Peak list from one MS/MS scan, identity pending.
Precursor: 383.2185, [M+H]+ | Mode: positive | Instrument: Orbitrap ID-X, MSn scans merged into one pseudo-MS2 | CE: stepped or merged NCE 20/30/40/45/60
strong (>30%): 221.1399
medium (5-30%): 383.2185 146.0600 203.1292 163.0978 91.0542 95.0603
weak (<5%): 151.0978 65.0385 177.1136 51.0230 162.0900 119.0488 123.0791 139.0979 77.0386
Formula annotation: C20H26N6O2
Which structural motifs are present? alcohol; methoxy; secondary amine; nitrile; benzene ring; pyrrolidine; pyrimidine
Structural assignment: COc1ccc(CNCC2CC(O)CN2c2cc(N(C)C)ncn2)cc1C#N
